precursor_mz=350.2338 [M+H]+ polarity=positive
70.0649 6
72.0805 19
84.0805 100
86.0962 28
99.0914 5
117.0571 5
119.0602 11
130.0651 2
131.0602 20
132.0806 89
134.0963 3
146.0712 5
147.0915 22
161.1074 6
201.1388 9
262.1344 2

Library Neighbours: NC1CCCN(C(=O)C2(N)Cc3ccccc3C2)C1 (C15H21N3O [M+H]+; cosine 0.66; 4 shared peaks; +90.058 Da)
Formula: C21H27N5
Precursor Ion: C21H28N5+
Fragments: 201.1388 C13H17N2+; 147.0915 C9H11N2+; 132.0806 C9H10N+; 131.0602 C8H7N2+; 119.0602 C7H7N2+; 86.0962 C5H12N+; 84.0805 C5H10N+; 72.0805 C4H10N+
Class: Aminoquinolines and derivatives
Smiles: NCCCCN(Cc1nc2ccccc2[nH]1)C1CCCc2cccnc21
Instrument: Orbitrap ID-X
Collision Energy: 60% (normalized)
